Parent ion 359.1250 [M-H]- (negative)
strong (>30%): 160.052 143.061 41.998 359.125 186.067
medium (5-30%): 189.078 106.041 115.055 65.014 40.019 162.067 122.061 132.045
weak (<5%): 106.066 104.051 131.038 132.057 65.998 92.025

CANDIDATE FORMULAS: C17H26FO3PS (-0.4 ppm), C11H17F5N6O2 (-2.9 ppm), C19H16N6O2 (-3.3 ppm); 48 CHNOPSFCl formulas within 5 ppm
FORMULA: C19H16N6O2
FRAGMENTS: 189.078 C9H9N4O-, 186.067 C10H8N3O-, 160.052 C8H6N3O-, 143.061 C9H7N2-, 41.998 CNO-
SMILES: O=C(c1cc(-c2ccccc2)n[nH]1)N1CCc2nc3cc[nH]n3c(=O)c2C1
INSTRUMENT: Orbitrap ID-X, MSn scans merged into one pseudo-MS2
COLLISION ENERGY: NCE 20/40/45/60 merged
